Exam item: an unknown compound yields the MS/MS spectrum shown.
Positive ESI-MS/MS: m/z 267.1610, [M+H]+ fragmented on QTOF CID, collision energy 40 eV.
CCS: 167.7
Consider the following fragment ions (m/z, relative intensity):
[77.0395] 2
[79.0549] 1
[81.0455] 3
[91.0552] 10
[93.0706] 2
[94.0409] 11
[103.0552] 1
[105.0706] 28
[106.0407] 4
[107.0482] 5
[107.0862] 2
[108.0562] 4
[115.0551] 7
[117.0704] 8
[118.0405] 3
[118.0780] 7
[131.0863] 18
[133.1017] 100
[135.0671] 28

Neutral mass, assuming [M+H]+: 267.1610 - 1.0073 = 266.1537 Da.
10 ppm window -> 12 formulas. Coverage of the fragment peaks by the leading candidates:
C13H19FN4O -2.1 ppm, 95%
C16H18N4 +2.2 ppm, 95%
C15H23ClN2 -4.7 ppm, 69%
C15H22O4 +7.2 ppm, 68%
Tie-break: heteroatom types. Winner C16H18N4 (+2.2 ppm, RDBE 10); runner-up C13H19FN4O needs more element kinds.
So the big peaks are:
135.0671 C6H7N4+, loss of C10H12
133.1017 C10H13+, loss of C6H6N4
131.0863 C10H11+, loss of C6H8N4
118.0780 C9H10+, loss of C7H9N4
117.0704 C9H9+, loss of C7H10N4
115.0551 C9H7+, loss of C7H12N4
107.0482 C5H5N3+, loss of C11H14N
105.0706 C8H9+, loss of C8H10N4
91.0552 C7H7+, loss of C9H12N4; benzyl/tropylium
Annotation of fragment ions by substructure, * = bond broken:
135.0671 *N(C)c1cnc(C#N)cn1
133.1017 *C(C)c1ccc(C)cc1C
131.0863 *C(C)c1ccc(C)cc1C
107.0482 *c1cnc(N(*)C)cn1
Compound: 5-{[1-(2,4-dimethylphenyl)ethyl](methyl)amino}pyrazine-2-carbonitrile. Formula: C16H18N4. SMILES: Cc1ccc(C(C)N(C)c2cnc(C#N)cn2)c(C)c1.
